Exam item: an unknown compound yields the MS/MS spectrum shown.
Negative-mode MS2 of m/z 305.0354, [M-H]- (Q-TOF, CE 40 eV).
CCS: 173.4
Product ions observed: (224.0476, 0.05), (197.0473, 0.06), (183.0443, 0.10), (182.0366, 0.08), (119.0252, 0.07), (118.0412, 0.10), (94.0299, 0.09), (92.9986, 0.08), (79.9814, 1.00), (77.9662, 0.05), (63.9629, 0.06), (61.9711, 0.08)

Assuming [M-H]-, subtracting the adduct gives 305.0354 + 1.0073 = 306.0427 Da for the neutral.
My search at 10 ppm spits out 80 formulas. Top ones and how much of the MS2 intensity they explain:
C12H10N4O4S +1.3 ppm, 100%
C9H11FN4O5S -2.4 ppm, 100%
C10H15N2O5PS -4.1 ppm, 95%
C11H15ClN2O4S -4.7 ppm, 92%
Coverage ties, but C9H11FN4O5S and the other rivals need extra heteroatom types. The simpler C12H10N4O4S is right (+1.3 ppm; RDBE 10).
Can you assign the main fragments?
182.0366 C10H4N3O-, loss of C2H5NO3S
119.0252 C6H3N2O-, loss of C6H6N2O3S
118.0412 C6H4N3-, loss of C6H5NO4S
79.9814 H2NO2S-, loss of C12H7N3O2
61.9711 NOS-, loss of C12H9N3O3
So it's Cc1oc(-c2nc(-c3ccncc3)no2)cc1S(N)(=O)=O, which fits C12H10N4O4S.
